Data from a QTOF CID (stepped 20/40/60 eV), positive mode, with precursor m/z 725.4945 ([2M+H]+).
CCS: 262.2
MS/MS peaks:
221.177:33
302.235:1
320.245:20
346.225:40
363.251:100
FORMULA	C18H30N6O2
PRECURSOR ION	C36H61N12O4+
SMILES	CCCC(NC(N)=O)C(=O)N1CCCC(c2nnc3n2CCCCC3)C1
